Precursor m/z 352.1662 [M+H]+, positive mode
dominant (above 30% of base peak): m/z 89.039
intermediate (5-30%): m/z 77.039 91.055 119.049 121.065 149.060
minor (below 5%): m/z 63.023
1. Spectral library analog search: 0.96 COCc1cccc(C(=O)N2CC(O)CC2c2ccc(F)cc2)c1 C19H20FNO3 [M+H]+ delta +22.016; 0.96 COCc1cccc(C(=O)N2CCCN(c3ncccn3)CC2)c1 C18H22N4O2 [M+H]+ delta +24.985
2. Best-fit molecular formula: C20H21N3O3
3. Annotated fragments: 149.060 C9H9O2+, 121.065 C8H9O+, 91.055 C7H7+, 89.039 C7H5+, 77.039 C6H5+
4. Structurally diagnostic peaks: 91.055 = benzyl/tropylium; 77.039 = phenyl
5. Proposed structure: CCN(Cc1nc2ccccc2c(=O)[nH]1)C(=O)c1cccc(COC)c1
6. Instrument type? Bruker timsTOF Pro 2
7. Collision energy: 60 eV
8. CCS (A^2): 187.9
